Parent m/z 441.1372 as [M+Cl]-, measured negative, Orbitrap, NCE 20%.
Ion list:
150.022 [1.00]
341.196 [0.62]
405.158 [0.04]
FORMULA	C19H26N4O4S
PRECURSOR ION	C19H26ClN4O4S-
GROUPS	amide; sulfonamide; benzene ring; morpholine; pyrazole
SMILES	CCCc1cc(C(=O)Nc2ccc(CS(=O)(=O)N3CCOCC3)cc2)n(C)n1
